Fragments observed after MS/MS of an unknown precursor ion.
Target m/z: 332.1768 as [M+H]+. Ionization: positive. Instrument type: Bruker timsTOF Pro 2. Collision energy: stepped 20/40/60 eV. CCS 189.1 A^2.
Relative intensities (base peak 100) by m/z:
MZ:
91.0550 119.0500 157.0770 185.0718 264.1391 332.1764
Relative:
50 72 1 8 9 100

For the [M+H]+ case the neutral comes to 332.1768 - 1.0073 = 331.1695 Da.
Elemental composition C21H21N3O (+3.2 ppm, RDBE 13), picked from 34 formulas within 10 ppm.
Formulas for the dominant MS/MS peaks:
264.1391 C18H18NO+, loss of C3H4N2
185.0718 C11H9N2O+, loss of C10H13N
119.0500 C8H7O+, loss of C13H15N3
91.0550 C7H7+, loss of C14H15N3O; benzyl/tropylium
Bond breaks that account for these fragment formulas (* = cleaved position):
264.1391 *Cc1cccc(C(=O)N2CCC(c3ccccc3)C2)c1
185.0718 *C(=O)c1cccc(Cn2ccnc2)c1
119.0500 *Cc1cccc(C(*)=O)c1
All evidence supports C21H21N3O with the connectivity O=C(c1cccc(Cn2ccnc2)c1)N1CCC(c2ccccc2)C1.
